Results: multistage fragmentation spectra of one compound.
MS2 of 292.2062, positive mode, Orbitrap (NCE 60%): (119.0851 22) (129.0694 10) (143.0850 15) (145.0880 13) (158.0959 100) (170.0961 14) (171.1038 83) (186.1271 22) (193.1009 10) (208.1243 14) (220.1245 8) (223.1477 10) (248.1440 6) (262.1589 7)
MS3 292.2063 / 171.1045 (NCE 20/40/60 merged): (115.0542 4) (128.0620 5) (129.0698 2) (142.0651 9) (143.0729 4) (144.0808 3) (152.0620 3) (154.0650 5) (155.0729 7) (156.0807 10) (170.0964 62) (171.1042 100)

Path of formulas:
C21H26N+, minus C9H13 gives C12H13N+
Adduct	[M+H-H2O]+
Formula	C21H27NO
Smiles	Cc1cc(C)cc(C(O)(c2cc(C)cc(C)c2)C2CCCN2)c1
